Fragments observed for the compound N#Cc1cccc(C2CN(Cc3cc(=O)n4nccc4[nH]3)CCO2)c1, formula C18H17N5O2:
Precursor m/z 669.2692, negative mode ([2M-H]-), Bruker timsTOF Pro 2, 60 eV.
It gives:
(144.0458 18) <C9H6NO->
(147.0438 5)
(189.0782 6) <C9H9N4O->
(203.0933 7) <C10H11N4O->
(304.1198 2) <C17H14N5O->
(334.1303 100) <C18H16N5O2->
